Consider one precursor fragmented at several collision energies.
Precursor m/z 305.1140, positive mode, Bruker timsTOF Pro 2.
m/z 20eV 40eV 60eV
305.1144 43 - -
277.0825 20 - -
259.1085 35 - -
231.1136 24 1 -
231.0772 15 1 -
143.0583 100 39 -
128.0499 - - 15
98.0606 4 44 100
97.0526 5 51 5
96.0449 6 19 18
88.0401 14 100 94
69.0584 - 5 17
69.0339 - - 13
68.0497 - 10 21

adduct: [M+H]+
fragments: 277.0825 C13H13N2O5+, 259.1085 C14H15N2O3+, 231.1136 C13H15N2O2+, 231.0772 C12H11N2O3+, 128.0499 C9H6N+, 98.0606 C5H8NO+, 97.0526 C5H7NO+, 96.0449 C5H6NO+
formula: C15H16N2O5
name: 2-[3-(4-cyano-2-ethoxyphenoxy)-2-oxopyrrolidin-1-yl]acetic acid
smiles: CCOc1cc(C#N)ccc1OC1CCN(CC(=O)O)C1=O
